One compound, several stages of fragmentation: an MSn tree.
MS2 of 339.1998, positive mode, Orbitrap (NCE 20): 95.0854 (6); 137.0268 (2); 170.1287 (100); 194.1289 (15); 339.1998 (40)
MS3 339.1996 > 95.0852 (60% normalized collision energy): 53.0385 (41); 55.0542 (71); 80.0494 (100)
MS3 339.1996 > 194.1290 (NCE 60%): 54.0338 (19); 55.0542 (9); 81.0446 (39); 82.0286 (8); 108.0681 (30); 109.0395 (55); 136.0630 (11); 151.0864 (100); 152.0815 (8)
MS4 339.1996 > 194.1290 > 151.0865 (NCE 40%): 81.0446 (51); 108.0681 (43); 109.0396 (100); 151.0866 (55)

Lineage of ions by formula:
C14H26F3N4O2+ -(C4H10F3NO)-> C10H16N3O+ -(C2H5N)-> C8H11N2O+
- Adduct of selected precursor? [M+H]+
- Give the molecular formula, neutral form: C14H25F3N4O2
- Assigned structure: CN1CCN(C)C(CNC(=O)N2CCC(O)(C(F)(F)F)CC2)C1
